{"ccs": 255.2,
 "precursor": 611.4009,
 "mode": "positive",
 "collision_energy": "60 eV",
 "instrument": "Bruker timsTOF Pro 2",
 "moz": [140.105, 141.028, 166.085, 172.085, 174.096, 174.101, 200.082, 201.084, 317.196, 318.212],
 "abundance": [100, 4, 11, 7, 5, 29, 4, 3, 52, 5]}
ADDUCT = [2M+Na]+
FORMULA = C15H26N4O2
RDBE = 5
SMILES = Cc1ccc(NC(=O)NC(CO)C(C)(C)C)c(N(C)C)n1
